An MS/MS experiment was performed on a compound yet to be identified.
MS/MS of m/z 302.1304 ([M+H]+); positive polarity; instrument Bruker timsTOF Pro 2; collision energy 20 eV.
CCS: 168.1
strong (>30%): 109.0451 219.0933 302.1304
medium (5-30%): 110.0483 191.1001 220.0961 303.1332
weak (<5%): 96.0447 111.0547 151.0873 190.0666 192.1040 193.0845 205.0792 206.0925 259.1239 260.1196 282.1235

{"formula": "C16H16FN3O2", "smiles": "C#CCN(Cc1ccc(F)cc1)C(=O)NCc1cc(C)on1"}
